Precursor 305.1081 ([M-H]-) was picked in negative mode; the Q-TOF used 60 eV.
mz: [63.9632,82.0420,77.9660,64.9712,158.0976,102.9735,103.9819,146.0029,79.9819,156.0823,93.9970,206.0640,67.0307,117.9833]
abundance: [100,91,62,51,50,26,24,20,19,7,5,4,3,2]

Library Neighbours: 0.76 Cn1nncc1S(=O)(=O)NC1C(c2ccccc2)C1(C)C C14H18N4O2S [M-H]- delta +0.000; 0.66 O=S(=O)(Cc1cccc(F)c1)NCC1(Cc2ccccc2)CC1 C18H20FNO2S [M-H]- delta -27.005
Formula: C14H18N4O2S
Name: 1-methyl-N-[(1,2,3,4-tetrahydronaphthalen-1-yl)methyl]-1H-1,2,3-triazole-5-sulfonamide
Smiles: Cn1nncc1S(=O)(=O)NCC1CCCc2ccccc21
